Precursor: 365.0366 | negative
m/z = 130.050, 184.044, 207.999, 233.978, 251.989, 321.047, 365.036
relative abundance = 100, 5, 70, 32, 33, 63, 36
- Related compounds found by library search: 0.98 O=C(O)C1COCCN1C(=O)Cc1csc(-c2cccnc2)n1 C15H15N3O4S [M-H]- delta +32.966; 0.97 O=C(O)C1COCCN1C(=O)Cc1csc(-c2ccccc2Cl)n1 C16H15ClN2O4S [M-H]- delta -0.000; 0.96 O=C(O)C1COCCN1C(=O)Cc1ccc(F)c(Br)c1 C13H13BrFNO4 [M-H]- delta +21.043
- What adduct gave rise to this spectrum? [M-H]-
- Possible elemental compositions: C15H17Cl2FO5 (+0.5 ppm), C16H15ClN2O4S (-0.6 ppm), C22H10N2O2S (-6.6 ppm), C18H11FN4S2 (+8.1 ppm); 170 CHNOPSFCl formulas within 10 ppm
- Give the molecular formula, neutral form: C16H15ClN2O4S
- Identify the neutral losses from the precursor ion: CO2 (carbon dioxide) to 321.047
- Any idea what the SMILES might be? O=C(O)C1COCCN1C(=O)Cc1csc(-c2ccc(Cl)cc2)n1
- MS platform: Bruker timsTOF Pro 2
- Collision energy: 20 eV
- Collision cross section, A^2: 256.9
